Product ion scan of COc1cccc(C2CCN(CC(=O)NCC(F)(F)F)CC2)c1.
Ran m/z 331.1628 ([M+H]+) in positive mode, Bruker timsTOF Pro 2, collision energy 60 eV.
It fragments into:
70.0659 [0.20] 90.0470 [0.14] 91.0552 [0.28] 103.0555 [0.17] 105.0709 [0.15] 118.0424 [0.37] 121.0656 [0.43] 129.0707 [0.14] 131.0498 [0.23] 133.0655 [1.00] 146.0729 [0.41] 161.0967 [0.30]
